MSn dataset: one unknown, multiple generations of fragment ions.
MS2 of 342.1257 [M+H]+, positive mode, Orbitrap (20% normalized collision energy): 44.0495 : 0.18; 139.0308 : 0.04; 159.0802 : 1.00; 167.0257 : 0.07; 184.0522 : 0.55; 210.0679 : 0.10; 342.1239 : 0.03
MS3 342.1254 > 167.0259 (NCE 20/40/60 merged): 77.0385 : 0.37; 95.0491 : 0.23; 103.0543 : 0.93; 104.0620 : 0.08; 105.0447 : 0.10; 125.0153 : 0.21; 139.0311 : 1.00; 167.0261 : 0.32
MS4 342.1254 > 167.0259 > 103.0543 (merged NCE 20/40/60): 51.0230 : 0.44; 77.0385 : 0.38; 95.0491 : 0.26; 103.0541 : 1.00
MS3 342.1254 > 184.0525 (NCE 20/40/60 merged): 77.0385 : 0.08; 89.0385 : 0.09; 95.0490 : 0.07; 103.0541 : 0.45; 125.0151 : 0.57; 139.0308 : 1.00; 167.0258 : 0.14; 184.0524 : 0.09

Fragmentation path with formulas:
C20H21ClNO2+ -(C11H13NO)-> C9H8ClO+ -(CHClO)-> C8H7+
C20H21ClNO2+ -(C11H10O)-> C9H11ClNO+
Q: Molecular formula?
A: C20H20ClNO2
Q: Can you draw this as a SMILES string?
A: c1c(CC(C)NC(=O)CCc2cccc(Cl)c2)oc2ccccc12
